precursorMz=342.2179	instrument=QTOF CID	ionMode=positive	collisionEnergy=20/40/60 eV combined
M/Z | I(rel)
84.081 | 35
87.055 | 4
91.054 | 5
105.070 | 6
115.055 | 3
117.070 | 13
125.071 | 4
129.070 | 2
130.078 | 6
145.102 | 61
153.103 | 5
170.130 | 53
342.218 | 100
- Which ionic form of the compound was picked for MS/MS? [M+H]+
- Determine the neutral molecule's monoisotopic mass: 341.2103
- Write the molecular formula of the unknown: C20H27N3O2
- Structure, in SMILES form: C(C(=O)N1CCC(N2CCNC2=O)CC1)c1ccc2c(c1)CCCC2
